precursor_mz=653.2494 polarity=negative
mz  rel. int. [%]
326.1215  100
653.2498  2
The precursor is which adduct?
[2M-H]-
What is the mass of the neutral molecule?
327.1282
Elemental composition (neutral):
C16H19F2NO4
Instrument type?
Bruker timsTOF Pro 2
Energy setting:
20 eV
CCS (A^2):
245.3
